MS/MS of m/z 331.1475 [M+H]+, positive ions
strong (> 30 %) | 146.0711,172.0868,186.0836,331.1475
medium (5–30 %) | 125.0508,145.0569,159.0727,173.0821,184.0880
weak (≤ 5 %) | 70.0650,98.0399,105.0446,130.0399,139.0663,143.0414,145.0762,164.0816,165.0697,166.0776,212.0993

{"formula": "C16H16F2N6", "precursor_ion": "C16H17F2N6+", "smiles": "Cc1nc(C(F)F)cc(N2CCN(c3ncccc3C#N)CC2)n1", "instrument": "Orbitrap ID-X", "collision_energy": "45% (normalized)"}
